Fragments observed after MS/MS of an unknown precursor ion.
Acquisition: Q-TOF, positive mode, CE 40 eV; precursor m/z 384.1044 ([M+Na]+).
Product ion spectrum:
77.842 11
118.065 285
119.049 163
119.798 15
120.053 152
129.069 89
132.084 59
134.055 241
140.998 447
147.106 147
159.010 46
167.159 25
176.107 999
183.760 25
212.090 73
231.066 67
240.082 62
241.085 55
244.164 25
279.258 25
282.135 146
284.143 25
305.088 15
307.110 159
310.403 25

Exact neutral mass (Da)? 361.1148
What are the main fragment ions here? 240.082 C15H11FNO+, 176.107 C11H14NO+, 119.049 C8H7O+, 118.065 C8H8N+
Label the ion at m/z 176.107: C11H14NO+
What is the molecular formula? C19H20FNO3S
double_bond_equivalents: 10
SMILES: Cc1ccccc1C(=O)N(Cc1ccccc1F)C1CCS(=O)(=O)C1
Q: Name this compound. N-(1,1-dioxo-1lambda6-thiolan-3-yl)-N-[(2-fluorophenyl)methyl]-2-methylbenzamide
